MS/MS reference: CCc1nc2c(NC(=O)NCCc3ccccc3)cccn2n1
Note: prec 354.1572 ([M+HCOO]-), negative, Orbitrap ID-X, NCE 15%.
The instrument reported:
intense: 44.9977 161.0825 308.1509. faint: 41.9981.
